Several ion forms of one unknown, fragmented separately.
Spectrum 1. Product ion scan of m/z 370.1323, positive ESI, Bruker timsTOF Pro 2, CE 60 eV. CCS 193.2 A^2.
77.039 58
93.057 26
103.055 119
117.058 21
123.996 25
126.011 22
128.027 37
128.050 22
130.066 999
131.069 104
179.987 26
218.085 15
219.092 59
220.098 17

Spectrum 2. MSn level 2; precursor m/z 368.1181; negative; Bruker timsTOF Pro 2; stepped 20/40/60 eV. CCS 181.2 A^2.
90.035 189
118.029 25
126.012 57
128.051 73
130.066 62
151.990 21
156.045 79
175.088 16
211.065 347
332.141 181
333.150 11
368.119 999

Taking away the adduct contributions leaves 369.1250 from 370.1323 as [M+H]+; 369.1254 from 368.1181 as [M-H]-.
- Empirical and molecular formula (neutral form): C20H20ClN3O2
- Product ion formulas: from the [M-H]- precursor, 332.141 C20H18N3O2-, 211.065 C10H12ClN2O-, 156.045 C10H6NO-, 128.051 C9H6N-, 90.035 C6H4N-
- Resolved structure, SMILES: CC(C)NC(=O)c1ccc(Cl)c(NC(=O)Cc2c[nH]c3ccccc23)c1
